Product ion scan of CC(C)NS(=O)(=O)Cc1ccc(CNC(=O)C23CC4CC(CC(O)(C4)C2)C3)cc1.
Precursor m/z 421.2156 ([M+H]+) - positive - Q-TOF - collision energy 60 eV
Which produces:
91.055 : 46 C7H7+
93.070 : 64 C7H9+
95.050 : 28 C6H7O+
104.063 : 82 C8H8+
105.070 : 70 C8H9+
107.086 : 28 C8H11+
133.102 : 35 C10H13+
151.112 : 100 C10H15O+
Collision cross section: 208.5
